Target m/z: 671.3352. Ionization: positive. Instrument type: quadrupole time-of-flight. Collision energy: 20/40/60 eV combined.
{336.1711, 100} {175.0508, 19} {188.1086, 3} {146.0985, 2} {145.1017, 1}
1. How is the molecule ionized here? [2M+H]+
2. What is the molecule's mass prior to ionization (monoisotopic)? 335.1634
3. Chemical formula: C20H21N3O2
4. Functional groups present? amide, benzene ring, imidazole
5. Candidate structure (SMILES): CC1CN(C(=O)c2ccc3c(c2)[nH]c(=O)n3C)CCc2ccccc21
